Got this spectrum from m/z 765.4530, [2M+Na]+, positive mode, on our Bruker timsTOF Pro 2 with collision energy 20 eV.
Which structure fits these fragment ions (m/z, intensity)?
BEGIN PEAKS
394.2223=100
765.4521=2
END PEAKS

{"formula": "C20H29N5O2"}
